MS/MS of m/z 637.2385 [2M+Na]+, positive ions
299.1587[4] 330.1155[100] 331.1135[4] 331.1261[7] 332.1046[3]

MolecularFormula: C16H21NO3S
Report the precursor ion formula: C32H42N2NaO6S2+
Instrument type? Bruker timsTOF Pro 2
Energy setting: 20 eV
Collision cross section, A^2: 242.1
